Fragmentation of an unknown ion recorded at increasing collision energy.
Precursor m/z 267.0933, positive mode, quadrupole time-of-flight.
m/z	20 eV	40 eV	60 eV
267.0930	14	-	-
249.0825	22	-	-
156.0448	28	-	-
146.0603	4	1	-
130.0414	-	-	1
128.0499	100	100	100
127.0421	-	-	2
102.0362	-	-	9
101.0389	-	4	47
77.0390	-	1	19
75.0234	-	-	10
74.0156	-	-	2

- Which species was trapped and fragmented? [M+H]+
- Fragment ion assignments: 249.0825 C16H10FN2+, 156.0448 C10H6NO+, 128.0499 C9H6N+, 77.0390 C6H5+, 75.0234 C6H3+
- Empirical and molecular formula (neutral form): C16H11FN2O
- Report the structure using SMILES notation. O=C(Nc1ccc(F)cc1)c1nccc2ccccc12
